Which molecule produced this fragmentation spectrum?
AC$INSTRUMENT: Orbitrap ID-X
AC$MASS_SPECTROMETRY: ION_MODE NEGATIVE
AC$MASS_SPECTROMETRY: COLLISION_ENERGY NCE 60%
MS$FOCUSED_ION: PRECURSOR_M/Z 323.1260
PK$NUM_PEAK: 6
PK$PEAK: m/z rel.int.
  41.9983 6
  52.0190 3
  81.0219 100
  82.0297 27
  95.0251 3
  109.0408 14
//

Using [M-H]-, the arithmetic 323.1260 + 1.0073 gives 324.1333 Da for M.
Accurate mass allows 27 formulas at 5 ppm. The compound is C16H16N6O2 (-0.6 ppm, 12 rings plus double bonds).
Sub-formulas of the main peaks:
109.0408 C5H5N2O-, loss of C11H10N4O
95.0251 C4H3N2O-, loss of C12H12N4O
41.9983 CNO-, loss of C15H15N5O; cyanate
Annotation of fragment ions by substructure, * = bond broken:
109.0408 *Cn1ncccc1=O
95.0251 *n1ncccc1=O
So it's Cn1nccc1-c1cncc(CNC(=O)Cn2ncccc2=O)c1, which fits C16H16N6O2.
Other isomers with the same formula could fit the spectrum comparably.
